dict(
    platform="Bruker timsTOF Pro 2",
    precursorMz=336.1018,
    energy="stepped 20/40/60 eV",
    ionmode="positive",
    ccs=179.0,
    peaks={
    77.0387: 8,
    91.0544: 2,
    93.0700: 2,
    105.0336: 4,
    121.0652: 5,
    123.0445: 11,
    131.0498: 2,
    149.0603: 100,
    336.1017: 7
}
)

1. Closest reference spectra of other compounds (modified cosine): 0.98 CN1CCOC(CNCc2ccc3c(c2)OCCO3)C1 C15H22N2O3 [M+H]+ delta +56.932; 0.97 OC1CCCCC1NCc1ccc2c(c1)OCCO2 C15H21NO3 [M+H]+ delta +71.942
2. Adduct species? [M+H]+
3. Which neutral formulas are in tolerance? C15H17N3O4S (+1.6 ppm), C16H18NO5P (+6.8 ppm), C11H13N9O2S (+9.6 ppm); 75 CHNOPSFCl formulas within 10 ppm
4. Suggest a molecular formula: C15H17N3O4S
5. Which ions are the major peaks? 149.0603 C9H9O2+; 123.0445 C7H7O2+; 121.0652 C8H9O+; 105.0336 C7H5O+; 77.0387 C6H5+
6. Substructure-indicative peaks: 91.0544 = benzyl/tropylium; 77.0387 = phenyl
7. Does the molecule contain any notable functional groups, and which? ester, methoxy, benzene ring
8. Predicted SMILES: COC(=O)CCc1nnc(NCc2ccc3c(c2)OCCO3)s1
